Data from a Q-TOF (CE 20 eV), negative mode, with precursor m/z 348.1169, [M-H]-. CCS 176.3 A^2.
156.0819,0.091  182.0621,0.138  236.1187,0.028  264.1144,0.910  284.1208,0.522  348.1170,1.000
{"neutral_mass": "349.1238", "formula": "C17H17F2N3O3", "smiles": "Cn1ncc(C(=O)O)c1C(=O)NCC1(c2ccccc2)CC(F)(F)C1"}
